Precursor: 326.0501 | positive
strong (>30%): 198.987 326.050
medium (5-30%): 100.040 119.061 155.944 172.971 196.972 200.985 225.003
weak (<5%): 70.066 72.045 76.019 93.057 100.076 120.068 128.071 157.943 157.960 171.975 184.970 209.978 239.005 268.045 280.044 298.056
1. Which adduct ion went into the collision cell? [M+H]+
2. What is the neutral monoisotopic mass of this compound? 325.0426
3. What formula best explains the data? C13H16BrN3O2
4. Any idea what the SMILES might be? O=C1OCCC1N1CCN(c2ccc(Br)cn2)CC1
5. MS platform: Bruker timsTOF Pro 2
6. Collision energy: stepped 20/40/60 eV
7. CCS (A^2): 162.1
